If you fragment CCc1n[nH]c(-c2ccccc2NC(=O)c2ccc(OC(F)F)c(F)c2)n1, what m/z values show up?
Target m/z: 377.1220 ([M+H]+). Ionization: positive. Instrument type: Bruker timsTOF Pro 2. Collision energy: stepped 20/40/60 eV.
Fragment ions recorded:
strong (>30%): 139.020 189.017 377.122
medium (5-30%): 111.025 359.112
weak (<5%): 83.030 239.062 331.081
Collision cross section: 187.6
